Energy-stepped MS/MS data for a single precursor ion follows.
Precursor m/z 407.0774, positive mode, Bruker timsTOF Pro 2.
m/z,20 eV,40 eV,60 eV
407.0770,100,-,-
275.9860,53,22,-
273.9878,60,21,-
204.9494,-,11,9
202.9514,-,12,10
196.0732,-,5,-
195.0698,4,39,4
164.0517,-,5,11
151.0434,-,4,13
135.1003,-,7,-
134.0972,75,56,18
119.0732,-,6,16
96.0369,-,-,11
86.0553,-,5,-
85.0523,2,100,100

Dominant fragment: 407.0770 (C19H21BrFN2O2+) at low energy, 85.0523 (C4H7NO+) at high energy.
ADDUCT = [M+H]+
FRAGMENTS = 273.9878 C10H10BrFNO2+, 202.9514 C7H5BrFO+, 195.0698 C10H10FNO2+, 164.0517 C9H7FNO+, 151.0434 C8H6FNO+, 119.0732 C8H9N+, 96.0369 C6H5F+, 85.0523 C4H7NO+
FORMULA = C19H20BrFN2O2
SMILES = CN1CCN(C(=O)COc2ccc(F)cc2Br)C(c2ccccc2)C1
